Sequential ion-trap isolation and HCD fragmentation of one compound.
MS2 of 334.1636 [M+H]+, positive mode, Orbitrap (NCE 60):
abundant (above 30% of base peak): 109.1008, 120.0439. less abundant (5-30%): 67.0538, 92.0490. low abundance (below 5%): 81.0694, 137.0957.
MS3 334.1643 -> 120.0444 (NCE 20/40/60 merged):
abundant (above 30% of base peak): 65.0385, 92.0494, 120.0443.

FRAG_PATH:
C18H24NO5+ -(C11H18O4)-> C7H6NO+
1. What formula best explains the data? C18H23NO5
2. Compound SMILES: O=C(Nc1ccccc1C(=O)OC)C1CCC(C)(C(=O)O)C1(C)C
